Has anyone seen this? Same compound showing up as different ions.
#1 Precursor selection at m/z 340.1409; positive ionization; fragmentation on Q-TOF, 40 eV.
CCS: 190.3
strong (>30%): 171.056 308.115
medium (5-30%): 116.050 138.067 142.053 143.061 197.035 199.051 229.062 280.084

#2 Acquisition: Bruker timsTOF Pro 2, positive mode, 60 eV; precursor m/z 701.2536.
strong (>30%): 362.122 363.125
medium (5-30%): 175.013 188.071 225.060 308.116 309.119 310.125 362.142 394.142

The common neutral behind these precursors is 339.1336 from 340.1409 as [M+H]+; 339.1322 from 701.2536 as [2M+Na]+.
{"formula": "C17H17N5O3", "fragments": "from the [M+H]+ precursor, 308.115 C16H14N5O2+; 229.062 C12H9N2O3+; 171.056 C10H7N2O+; 143.061 C9H7N2+; 142.053 C9H6N2+", "smiles": "CCn1cc(NC(=O)c2cc(C(=O)OC)nn2-c2ccccc2)cn1"}
